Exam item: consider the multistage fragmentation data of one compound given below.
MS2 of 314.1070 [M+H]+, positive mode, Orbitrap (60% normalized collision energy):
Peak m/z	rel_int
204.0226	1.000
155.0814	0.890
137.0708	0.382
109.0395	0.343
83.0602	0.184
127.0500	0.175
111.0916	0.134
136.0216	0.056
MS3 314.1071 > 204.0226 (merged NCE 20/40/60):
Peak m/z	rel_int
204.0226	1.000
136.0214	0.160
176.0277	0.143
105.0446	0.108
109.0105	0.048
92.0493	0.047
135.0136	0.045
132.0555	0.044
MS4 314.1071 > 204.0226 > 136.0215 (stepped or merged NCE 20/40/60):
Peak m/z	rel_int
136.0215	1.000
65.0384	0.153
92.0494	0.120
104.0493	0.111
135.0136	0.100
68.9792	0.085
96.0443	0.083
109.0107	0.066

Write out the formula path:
C15H16N5OS+ -(C6H10N2)-> C9H6N3OS+
FORMULA: C15H15N5OS
SMILES: CCn1nc(C(=O)Nc2nc(-c3cccnc3)cs2)cc1C
